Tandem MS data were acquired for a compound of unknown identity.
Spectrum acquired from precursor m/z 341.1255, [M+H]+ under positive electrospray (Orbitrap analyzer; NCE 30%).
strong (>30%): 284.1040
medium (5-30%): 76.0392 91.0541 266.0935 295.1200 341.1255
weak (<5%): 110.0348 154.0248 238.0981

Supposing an [M+H]+ ion, M works out to 341.1255 - 1.0073 = 340.1182 Da.
Only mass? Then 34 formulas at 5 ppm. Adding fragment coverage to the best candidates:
C14H17FN4O5 -0.2 ppm, 100%
C10H22ClN6O3P +0.8 ppm, 99%
C17H16N4O4 +3.1 ppm, 100%
Result: C17H16N4O4 (+3.1 ppm, RDBE 12). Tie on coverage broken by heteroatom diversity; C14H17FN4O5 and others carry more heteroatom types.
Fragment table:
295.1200 C16H15N4O2+, loss of formic acid (or H2O + CO) (CH2O2)
266.0935 C15H12N3O2+, loss of glycine (C2H5NO2)
91.0541 C7H7+, loss of C10H10N4O4; benzyl/tropylium
76.0392 C2H6NO2+, loss of C15H11N3O2
Product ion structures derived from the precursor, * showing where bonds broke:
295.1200 *CNC(=O)c1c(=O)cc(CCc2ccccc2)n2[nH]cnc12
266.0935 *C(=O)c1c(=O)cc(CCc2ccccc2)n2[nH]cnc12
91.0541 *Cc1ccccc1
76.0392 *NCC(=O)O
Pretty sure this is Enarodustat, C17H16N4O4, SMILES O=C(O)CNC(=O)c1c(=O)cc(CCc2ccccc2)n2[nH]cnc12.
